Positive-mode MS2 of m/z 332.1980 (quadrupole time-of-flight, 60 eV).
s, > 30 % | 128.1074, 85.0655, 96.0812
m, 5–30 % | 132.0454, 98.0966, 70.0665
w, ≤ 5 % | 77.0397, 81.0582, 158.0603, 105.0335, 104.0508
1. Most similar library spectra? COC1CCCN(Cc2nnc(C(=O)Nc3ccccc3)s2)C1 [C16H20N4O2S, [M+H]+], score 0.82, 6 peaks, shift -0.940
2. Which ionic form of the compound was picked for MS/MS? [M+H]+
3. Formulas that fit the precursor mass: C16H30NO4P (-1.6 ppm), C18H25N3O3 (+3.4 ppm), C12H27F2N3O5 (-3.5 ppm), C23H25NO (-8.7 ppm); 24 CHNOPSFCl formulas within 10 ppm
4. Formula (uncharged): C18H25N3O3
5. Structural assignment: COC1CCN(CC(=O)Nc2ccccc2C(=O)NC2CC2)CC1
